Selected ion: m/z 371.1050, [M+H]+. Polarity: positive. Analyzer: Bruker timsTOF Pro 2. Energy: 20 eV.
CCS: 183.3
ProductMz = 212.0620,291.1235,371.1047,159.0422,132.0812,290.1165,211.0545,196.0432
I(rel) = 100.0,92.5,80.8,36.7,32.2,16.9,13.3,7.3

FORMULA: C17H17F3N2O2S
SMILES: c1cc(CN2CCCc3ccc(S(N)(=O)=O)cc32)ccc1C(F)(F)F
